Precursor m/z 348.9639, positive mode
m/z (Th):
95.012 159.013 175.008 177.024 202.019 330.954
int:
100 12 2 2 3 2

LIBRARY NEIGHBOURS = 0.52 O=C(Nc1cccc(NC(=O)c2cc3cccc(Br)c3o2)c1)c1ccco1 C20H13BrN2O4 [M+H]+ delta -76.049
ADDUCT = [M+H]+
FORMULA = C14H9BrN2O2S
FRAGMENTS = 159.013 C9H5NS+; 95.012 C5H3O2+
GROUPS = amide; benzene ring; furan; thiazole; aryl bromide
SMILES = O=C(Nc1nc(-c2ccc(Br)cc2)cs1)c1ccco1
INSTRUMENT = Orbitrap ID-X
COLLISION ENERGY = 60% (normalized)
